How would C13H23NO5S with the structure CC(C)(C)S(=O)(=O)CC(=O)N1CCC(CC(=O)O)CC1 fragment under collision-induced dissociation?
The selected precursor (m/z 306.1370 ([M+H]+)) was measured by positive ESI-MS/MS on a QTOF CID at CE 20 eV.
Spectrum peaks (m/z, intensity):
126.0923:4 144.1023:3 168.1023:21 170.0821:2 185.1048:3 186.1129:100 232.0644:9 250.0755:22 306.1391:3
